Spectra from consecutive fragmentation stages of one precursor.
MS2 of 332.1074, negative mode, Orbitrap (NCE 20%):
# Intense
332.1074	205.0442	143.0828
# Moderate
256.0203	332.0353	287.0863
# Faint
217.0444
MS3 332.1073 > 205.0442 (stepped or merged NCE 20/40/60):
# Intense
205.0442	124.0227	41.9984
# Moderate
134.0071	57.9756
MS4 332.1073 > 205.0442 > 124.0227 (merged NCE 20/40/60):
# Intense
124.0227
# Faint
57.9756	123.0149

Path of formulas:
C16H18N3O3S- -(C6H9NO2)-> C10H9N2OS-
{"adduct": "[M-H]-", "formula": "C16H19N3O3S", "smiles": "C(CC(=O)N1CCC(O)(C(N)=O)CC1)c1nc2ccccc2s1"}
